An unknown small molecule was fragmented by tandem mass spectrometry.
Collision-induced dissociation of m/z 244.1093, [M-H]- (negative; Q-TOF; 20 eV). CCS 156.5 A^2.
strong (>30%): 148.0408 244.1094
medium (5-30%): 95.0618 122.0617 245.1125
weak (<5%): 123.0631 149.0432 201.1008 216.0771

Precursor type [M-H]-; M(neutral) = 244.1093 + 1.0073 = 245.1166 Da.
formula_candidates=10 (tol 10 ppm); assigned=C13H15N3O2; error=+0.6 ppm; rdbe=8
Annotated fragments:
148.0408 C8H6NO2-, loss of C5H8N2
122.0617 C7H8NO-, loss of C6H6N2O
95.0618 C5H7N2-, loss of C8H7NO2
Our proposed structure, CCn1cc(C(=O)Nc2ccc(C)c(O)c2)cn1, matches the formula C13H15N3O2.
